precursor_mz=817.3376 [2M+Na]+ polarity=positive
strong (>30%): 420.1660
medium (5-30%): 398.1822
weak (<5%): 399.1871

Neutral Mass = 397.1750
Formula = C20H23N5O4
Groups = lactam, benzene ring, imidazole
Name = 4-(3-{1-[(oxan-4-yl)methyl]-6-oxopiperidin-3-yl}-1,2,4-oxadiazol-5-yl)-2,3-dihydro-1H-1,3-benzodiazol-2-one
Smiles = C1(CN2CC(c3noc(-c4cccc5[nH]c(=O)[nH]c45)n3)CCC2=O)CCOCC1
Instrument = Bruker timsTOF Pro 2
Collision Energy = 60 eV
Ccs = 278.8
